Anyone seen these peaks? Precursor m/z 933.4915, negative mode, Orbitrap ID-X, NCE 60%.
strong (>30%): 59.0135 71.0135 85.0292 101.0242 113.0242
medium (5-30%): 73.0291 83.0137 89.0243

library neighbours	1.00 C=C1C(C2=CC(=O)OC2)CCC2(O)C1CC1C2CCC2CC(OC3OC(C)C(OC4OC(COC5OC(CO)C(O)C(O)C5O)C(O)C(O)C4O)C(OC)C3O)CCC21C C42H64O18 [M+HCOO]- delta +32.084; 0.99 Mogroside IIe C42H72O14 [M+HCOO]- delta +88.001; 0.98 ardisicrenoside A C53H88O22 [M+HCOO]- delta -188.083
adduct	[M+HCOO]-
formula	C41H76O20
smiles	COC(=O)CC(CCCCCCCCCCCC(CCCCCC(C)OC1OC(CO)C(O)C(O)C1O)OC1OC(CO)C(O)C(O)C1O)OC1OC(CO)C(O)C(O)C1O
name	methyl 3,15,21-tris[[3,4,5-trihydroxy-6-(hydroxymethyl)oxan-2-yl]oxy]docosanoate
